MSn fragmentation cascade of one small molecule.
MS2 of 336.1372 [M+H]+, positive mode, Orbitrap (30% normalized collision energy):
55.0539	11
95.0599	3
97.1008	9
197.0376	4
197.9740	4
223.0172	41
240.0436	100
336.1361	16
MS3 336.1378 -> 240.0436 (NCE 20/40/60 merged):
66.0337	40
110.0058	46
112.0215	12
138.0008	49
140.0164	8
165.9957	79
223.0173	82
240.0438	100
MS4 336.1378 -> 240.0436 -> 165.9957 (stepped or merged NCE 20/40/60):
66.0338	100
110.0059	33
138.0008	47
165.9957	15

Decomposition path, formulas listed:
C16H22N3O3S+ -(C7H12)-> C9H10N3O3S+ -(C2H6N2O)-> C7H4NO2S+
FORMULA	C16H21N3O3S
SMILES	Cn1c(=O)c2cc(C(=O)NC3CCCCCC3)sc2n(C)c1=O
